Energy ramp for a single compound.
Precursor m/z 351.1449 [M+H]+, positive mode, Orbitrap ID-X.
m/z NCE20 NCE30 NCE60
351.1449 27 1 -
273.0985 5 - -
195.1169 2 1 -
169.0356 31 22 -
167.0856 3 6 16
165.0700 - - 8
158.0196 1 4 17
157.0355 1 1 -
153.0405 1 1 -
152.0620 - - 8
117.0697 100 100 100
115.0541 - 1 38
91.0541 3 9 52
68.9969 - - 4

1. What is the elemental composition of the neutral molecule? C19H18N4O3
2. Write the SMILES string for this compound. O=C(NCCC(c1ccccc1)c1ccccc1)c1n[nH]c(=O)[nH]c1=O
